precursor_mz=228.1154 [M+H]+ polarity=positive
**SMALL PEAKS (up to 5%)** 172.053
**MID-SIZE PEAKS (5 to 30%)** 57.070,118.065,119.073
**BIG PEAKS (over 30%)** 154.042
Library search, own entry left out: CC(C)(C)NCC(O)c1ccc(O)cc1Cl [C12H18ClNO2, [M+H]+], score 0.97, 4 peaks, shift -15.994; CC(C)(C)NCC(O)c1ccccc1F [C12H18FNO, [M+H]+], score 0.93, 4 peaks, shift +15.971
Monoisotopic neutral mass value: 227.1077
Formula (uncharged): C12H18ClNO
Structural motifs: alcohol; secondary amine; benzene ring; aryl chloride
SMILES: CC(C)(C)NCC(O)c1ccccc1Cl
What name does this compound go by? 2-(tert-butylamino)-1-(2-chlorophenyl)ethanol
Instrument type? Orbitrap ID-X
CE: NCE 30
